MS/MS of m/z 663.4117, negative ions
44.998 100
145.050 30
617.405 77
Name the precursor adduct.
[M+HCOO]-
What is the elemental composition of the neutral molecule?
C36H58O8
Which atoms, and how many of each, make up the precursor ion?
C37H59O10-
Annotate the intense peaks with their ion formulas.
617.405 C36H57O8-, 44.998 CHO2-
Ontology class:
Lipids and lipid-like molecules / Prenol lipids
Natural-product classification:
Terpenoids; Triterpenoids; Oleanane triterpenoids
Assigned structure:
OCC1(C)C(OC2OC(C)C(O)C(O)C2O)CCC2(C)C1CCC1(C)C2C=CC23OCC4(CCC(C)(C)CC42)C(O)CC13C
Which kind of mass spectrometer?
Orbitrap ID-X
Collision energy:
NCE 30
